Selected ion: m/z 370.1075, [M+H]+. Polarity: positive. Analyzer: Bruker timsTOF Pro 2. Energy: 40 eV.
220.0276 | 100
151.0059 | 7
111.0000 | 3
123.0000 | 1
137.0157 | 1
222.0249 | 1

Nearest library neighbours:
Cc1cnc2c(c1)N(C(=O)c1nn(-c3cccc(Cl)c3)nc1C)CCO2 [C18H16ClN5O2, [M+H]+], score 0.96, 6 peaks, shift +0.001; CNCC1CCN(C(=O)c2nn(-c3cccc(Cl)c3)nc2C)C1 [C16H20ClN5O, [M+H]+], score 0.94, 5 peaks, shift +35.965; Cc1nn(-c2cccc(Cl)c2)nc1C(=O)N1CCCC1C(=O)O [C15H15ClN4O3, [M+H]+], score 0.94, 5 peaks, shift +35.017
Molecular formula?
C18H16ClN5O2
Structural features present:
amide, benzene ring, pyridine, aryl chloride
Putative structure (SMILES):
Cc1nn(-c2cccc(Cl)c2)nc1C(=O)N1CC(C)Oc2ncccc21
